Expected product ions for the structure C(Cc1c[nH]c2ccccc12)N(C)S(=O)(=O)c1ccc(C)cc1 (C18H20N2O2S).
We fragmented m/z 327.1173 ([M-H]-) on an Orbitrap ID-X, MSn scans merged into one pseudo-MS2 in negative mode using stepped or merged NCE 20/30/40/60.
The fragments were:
47.9674 4 OS-
63.9623 31 O2S-
64.9701 30 HO2S-
91.9810 3 CH2NO2S-
92.9890 5 CH3NO2S-
93.9967 17 CH4NO2S-
118.0661 2 C8H8N-
120.0818 27
184.0434 100 C8H10NO2S-
327.1162 3 C18H19N2O2S-
